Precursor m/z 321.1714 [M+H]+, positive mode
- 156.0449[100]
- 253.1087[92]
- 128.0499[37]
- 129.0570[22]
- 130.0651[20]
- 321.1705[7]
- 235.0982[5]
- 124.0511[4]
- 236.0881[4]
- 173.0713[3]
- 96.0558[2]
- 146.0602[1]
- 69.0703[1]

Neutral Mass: 320.1637
Formula: C19H20N4O
Precursor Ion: C19H21N4O+
Fragments: 253.1087 C14H13N4O+, 156.0449 C10H6NO+, 128.0499 C9H6N+
Groups: amide, benzene ring, pyridine, pyrazole
Name: N-(1-cyclopentyl-5-methyl-1H-pyrazol-4-yl)isoquinoline-4-carboxamide
Smiles: n1cc(NC(=O)c2cncc3ccccc23)c(C)n1C1CCCC1
Instrument: Bruker timsTOF Pro 2
Collision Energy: 40 eV
Ccs: 185.8
